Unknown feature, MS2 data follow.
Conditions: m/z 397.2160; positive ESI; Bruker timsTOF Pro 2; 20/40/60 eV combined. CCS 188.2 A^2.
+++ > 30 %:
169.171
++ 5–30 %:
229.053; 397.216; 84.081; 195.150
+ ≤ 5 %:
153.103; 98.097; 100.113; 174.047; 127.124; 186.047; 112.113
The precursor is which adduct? [M+H]+
Precursor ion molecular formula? C21H26FN6O+
Neutral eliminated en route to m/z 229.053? C10H20N2
Which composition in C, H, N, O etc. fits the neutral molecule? C21H25FN6O
Title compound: N-[1-(2-cyano-3-fluorophenyl)-1H-pyrazol-3-yl]-4-cyclobutyl-6-methyl-1,4-diazepane-1-carboxamide
Any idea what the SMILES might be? CC1CN(C(=O)Nc2ccn(-c3cccc(F)c3C#N)n2)CCN(C2CCC2)C1
